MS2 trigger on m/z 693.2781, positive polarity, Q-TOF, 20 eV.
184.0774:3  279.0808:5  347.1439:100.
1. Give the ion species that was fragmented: [2M+H]+
2. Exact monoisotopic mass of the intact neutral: 346.1351
3. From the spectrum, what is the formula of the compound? C18H22N2O3S
4. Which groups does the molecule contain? sulfone, secondary amine, benzene ring, pyridine
5. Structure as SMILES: CC(NCc1cccnc1Oc1cccc(S(C)(=O)=O)c1)C1CC1
6. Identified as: (1-cyclopropylethyl)({[2-(3-methanesulfonylphenoxy)pyridin-3-yl]methyl})amine
